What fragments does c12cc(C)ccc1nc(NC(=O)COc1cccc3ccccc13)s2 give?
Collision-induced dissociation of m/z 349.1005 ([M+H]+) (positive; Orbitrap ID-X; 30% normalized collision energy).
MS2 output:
m/z 157.0646, intensità 133 C11H9O+ | m/z 164.0401, intensità 487 C8H8N2S+ | m/z 165.0479, intensità 999 C8H9N2S+ | m/z 177.0480, intensità 173 C9H9N2S+ | m/z 185.0596, intensità 70 C12H9O2+ | m/z 191.0271, intensità 40 C9H7N2OS+ | m/z 205.0429, intensità 85 C10H9N2OS+ | m/z 206.0508, intensità 166 C10H10N2OS+ | m/z 349.0997, intensità 64 C20H17N2O2S+
